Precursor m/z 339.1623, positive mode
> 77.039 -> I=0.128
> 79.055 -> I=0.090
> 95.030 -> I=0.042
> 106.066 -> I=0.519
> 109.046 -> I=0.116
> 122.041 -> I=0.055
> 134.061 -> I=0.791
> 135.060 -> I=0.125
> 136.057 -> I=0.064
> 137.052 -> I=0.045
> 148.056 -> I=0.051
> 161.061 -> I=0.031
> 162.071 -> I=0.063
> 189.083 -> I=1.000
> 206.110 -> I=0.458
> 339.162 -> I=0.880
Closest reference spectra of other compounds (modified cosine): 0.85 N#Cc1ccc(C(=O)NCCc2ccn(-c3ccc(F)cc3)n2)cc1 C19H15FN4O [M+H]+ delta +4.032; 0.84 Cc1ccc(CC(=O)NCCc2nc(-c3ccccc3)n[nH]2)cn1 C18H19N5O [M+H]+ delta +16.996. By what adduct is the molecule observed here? [M+H]+. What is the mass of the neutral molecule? 338.1543. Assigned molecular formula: C19H19FN4O. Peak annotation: 206.110 C11H13FN3+; 189.083 C11H10FN2+; 134.061 C8H8NO+. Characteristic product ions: 109.046 = fluorobenzyl; 77.039 = phenyl. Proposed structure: Cc1ccc(CC(=O)NCCc2ccn(-c3ccc(F)cc3)n2)cn1. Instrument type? Bruker timsTOF Pro 2. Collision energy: 20/40/60 eV combined. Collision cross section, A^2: 174.2.
